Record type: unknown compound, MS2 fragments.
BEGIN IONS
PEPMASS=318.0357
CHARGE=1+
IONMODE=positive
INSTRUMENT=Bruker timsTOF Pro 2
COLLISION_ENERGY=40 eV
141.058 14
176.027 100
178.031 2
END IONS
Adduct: [M+H]+
Formula: C16H12ClNO2S
Smiles: c12cccnc1c(CS(=O)(=O)c1ccccc1)ccc2Cl
